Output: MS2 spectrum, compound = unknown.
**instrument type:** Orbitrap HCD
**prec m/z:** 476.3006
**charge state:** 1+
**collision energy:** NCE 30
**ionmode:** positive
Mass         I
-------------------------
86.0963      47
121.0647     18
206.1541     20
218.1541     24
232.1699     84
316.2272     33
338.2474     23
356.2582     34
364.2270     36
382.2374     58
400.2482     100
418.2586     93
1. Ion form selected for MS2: [M+H]+
2. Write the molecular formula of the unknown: C27H41NO6
3. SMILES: CC1=CC2C=C(C)C(C)C3C(CC(C)C)NC(=O)C23OC(=O)CC2OC(C)(C)OC2C(O)CC1
